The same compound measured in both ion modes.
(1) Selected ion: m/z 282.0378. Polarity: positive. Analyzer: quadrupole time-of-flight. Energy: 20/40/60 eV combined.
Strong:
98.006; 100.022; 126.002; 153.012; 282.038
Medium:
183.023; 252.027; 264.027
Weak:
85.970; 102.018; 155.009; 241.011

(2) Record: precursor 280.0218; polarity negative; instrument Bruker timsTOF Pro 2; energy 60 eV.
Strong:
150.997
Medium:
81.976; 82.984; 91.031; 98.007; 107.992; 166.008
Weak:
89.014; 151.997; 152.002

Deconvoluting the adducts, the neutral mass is 281.0305 from 282.0378 as [M+H]+; 281.0291 from 280.0218 as [M-H]-.
formula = C11H11N3O2S2
fragments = from the [M+H]+ precursor, 183.023 C7H7N2O2S+, 153.012 C6H5N2OS+, 126.002 C5H4NOS+, 100.022 C4H6NS+, 98.006 C4H4NS+
smiles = Cc1ncc(C(=O)Nc2nc3c(s2)COCC3)s1
name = 2-methyl-N-{4H,6H,7H-pyrano[4,3-d][1,3]thiazol-2-yl}-1,3-thiazole-5-carboxamide
